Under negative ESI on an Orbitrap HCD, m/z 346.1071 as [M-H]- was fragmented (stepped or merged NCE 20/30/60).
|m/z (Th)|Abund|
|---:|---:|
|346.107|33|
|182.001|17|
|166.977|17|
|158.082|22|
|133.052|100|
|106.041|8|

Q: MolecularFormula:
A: C16H18ClN5O2
Q: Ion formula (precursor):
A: C16H17ClN5O2-
Q: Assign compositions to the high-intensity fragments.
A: 182.001 C8H5ClNO2-; 133.052 C6H5N4-
Q: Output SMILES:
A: CCOc1c(Cl)cc(CNc2ccc3nc(C)nn3n2)cc1OC
